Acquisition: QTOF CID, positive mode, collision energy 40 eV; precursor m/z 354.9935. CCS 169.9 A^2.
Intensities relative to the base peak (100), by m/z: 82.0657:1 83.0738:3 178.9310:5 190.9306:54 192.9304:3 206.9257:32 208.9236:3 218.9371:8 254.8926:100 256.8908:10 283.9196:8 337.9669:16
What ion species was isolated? [M+H]+. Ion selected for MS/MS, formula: C11H14BrF2N2O2S+. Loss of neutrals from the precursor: H3N (ammonia) to 337.9669. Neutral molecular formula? C11H13BrF2N2O2S. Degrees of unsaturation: 5. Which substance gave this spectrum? 1-(5-bromo-2,4-difluorobenzenesulfonyl)piperidin-4-amine. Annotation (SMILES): C1CN(S(=O)(=O)c2cc(Br)c(F)cc2F)CCC1N.
